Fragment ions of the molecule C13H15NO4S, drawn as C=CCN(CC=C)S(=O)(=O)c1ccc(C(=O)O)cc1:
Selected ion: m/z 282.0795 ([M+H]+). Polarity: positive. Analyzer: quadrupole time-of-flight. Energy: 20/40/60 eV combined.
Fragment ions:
# Large [>30%]
121.030 [C7H5O2+] 184.991 [C7H5O4S+]
# Medium [5-30%]
79.055 [C6H7+] 81.071 [C6H9+] 214.017 [C8H8NO4S+] 224.039 [C10H10NO3S+] 240.033 [C10H10NO4S+]
